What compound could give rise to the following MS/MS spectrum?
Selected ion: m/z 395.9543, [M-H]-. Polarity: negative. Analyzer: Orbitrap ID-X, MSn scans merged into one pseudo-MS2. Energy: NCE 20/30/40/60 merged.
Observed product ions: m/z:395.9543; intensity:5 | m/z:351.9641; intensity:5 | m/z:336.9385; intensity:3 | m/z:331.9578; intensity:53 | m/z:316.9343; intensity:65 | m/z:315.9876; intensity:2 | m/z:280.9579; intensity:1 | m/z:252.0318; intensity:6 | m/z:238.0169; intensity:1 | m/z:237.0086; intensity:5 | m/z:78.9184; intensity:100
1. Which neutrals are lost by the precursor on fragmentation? CO2 (carbon dioxide) to 351.9641
2. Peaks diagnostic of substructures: 78.9184 = bromide
3. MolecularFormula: C15H10BrClFN3O2
4. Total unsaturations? 11
5. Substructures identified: carboxylic acid, aniline nitrogen, benzene ring, imidazole, aryl fluoride, aryl chloride, aryl bromide
6. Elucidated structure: Cn1cnc2c(F)c(Nc3ccc(Br)cc3Cl)c(C(=O)O)cc21
